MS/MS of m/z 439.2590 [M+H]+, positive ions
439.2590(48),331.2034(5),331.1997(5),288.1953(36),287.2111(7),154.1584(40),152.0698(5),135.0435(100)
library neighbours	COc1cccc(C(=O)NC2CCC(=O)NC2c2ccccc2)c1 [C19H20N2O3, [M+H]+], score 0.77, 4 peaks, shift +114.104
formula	C26H34N2O4
fragments	331.1997 C19H27N2O3+; 288.1953 C18H26NO2+; 287.2111 C18H27N2O+; 154.1584 C10H20N+; 152.0698 C8H10NO2+; 135.0435 C8H7O2+
diagnostic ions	135.0435 = methylenedioxybenzyl or methoxybenzoyl
smiles	COc1ccc(C(=O)NCC2(C)CC(NC(=O)c3ccc(OC)cc3)CC(C)(C)C2)cc1
instrument	Orbitrap ID-X
collision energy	20% (normalized)
